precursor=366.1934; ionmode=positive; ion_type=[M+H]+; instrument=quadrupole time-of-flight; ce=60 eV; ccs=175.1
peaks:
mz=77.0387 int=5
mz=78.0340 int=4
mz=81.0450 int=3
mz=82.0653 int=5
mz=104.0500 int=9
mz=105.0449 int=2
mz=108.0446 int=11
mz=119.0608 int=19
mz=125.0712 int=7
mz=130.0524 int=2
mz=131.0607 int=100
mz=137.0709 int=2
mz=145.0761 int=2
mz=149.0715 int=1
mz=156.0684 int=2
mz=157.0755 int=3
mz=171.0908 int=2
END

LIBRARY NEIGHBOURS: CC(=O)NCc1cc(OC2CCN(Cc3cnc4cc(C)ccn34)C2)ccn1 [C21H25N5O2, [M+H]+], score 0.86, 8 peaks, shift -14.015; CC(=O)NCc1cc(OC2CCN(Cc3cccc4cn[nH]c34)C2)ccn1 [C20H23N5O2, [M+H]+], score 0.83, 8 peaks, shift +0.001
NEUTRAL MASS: 365.1852
CANDIDATE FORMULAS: C20H23N5O2 (+2.6 ppm), C17H33ClNO3P (-6.9 ppm), C17H24F5N3 (-8.0 ppm), C13H28N5O5P (+9.1 ppm), C14H28FN5O3S (-9.8 ppm); 41 CHNOPSFCl formulas within 10 ppm
FORMULA: C20H23N5O2
PRECURSOR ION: C20H24N5O2+
SMILES: CC(=O)NCc1cc(OC2CCN(Cc3cccc4nccn34)C2)ccn1
